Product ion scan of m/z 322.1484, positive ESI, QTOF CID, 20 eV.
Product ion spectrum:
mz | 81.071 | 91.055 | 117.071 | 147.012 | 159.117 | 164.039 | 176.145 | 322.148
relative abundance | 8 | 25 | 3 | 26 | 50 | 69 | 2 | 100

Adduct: [M+H]+
Formula: C17H23NO3S
Rdbe: 7
Groups: amide, sulfone, benzene ring
Smiles: C(=O)(NC1CCC(c2ccccc2)CC1)C1CCS(=O)(=O)C1
Name: 1,1-dioxo-N-(4-phenylcyclohexyl)-1lambda6-thiolane-3-carboxamide
